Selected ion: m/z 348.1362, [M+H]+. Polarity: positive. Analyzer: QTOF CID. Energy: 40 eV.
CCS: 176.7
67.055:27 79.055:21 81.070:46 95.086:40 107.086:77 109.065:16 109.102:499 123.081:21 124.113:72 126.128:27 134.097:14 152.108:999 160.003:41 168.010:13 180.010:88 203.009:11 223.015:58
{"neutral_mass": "347.1279", "formula": "C15H20F3N3OS", "precursor_ion": "C15H21F3N3OS+", "smiles": "O=C(NCCc1nc(C(F)(F)F)cs1)N1CCC2CCCCC21"}
